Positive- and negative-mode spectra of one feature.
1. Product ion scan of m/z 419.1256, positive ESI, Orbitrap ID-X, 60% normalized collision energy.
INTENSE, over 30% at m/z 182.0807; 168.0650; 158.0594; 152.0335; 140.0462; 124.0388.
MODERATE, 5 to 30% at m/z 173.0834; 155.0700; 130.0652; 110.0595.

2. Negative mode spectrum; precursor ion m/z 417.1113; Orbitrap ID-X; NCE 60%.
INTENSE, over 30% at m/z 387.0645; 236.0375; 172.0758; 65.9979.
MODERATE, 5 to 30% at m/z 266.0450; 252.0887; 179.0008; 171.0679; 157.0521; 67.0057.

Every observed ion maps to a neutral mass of 418.1183 from 419.1256 as [M+H]+, 418.1186 from 417.1113 as [M-H]-.
1. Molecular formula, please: C20H22N2O6S
2. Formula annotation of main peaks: from the [M+H]+ precursor, 182.0807 C9H12NO3+; 168.0650 C8H10NO3+; 158.0594 C10H8NO+; 155.0700 C8H11O3+; 130.0652 C9H8N+
3. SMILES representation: c1c(NS(=O)(=O)c2ccc(-c3c(C)noc3C)cc2)cc(OC)c(OC)c1OC
4. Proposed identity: 4-(3,5-DIMETHYL-1,2-OXAZOL-4-YL)-N-(3,4,5-TRIMETHOXYPHENYL)BENZENE-1-SULFONAMIDE
